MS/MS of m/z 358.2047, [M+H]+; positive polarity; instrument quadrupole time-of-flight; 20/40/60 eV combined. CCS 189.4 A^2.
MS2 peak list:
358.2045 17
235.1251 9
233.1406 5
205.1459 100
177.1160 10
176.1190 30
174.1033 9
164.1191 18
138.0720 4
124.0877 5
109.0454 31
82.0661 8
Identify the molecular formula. C19H24FN5O
What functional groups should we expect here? amide; tertiary amine; aniline nitrogen; benzene ring; pyrrolidine; aryl fluoride
Structure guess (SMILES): c1ccc(F)c(CNC(=O)CN2CCCC2c2ccc(N(C)C)nn2)c1
Any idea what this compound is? 2-{2-[6-(dimethylamino)pyridazin-3-yl]pyrrolidin-1-yl}-N-[(2-fluorophenyl)methyl]acetamide
